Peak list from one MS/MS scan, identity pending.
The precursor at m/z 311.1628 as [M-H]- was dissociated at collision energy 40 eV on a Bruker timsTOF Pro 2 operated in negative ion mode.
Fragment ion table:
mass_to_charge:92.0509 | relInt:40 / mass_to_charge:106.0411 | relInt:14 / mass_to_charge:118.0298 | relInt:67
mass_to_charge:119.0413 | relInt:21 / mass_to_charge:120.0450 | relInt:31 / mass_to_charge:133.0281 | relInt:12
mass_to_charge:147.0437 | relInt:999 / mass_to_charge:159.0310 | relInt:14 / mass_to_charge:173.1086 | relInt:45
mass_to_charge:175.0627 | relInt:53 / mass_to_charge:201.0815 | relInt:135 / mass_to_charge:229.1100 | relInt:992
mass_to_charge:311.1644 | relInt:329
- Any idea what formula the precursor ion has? C16H19N6O-
- What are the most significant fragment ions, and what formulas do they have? 229.1100 C12H13N4O-; 175.0627 C8H7N4O-; 92.0509 C6H6N-
- Molecular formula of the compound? C16H20N6O
- Detected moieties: tertiary amine; piperidine; pyrazole; pyrimidine
- Candidate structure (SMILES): C1CCN(Cc2cc(=O)n3nccc3[nH]2)C(c2ccnn2C)C1
- Name: 5-{[2-(1-methyl-1H-pyrazol-5-yl)piperidin-1-yl]methyl}-4H,7H-pyrazolo[1,5-a]pyrimidin-7-one
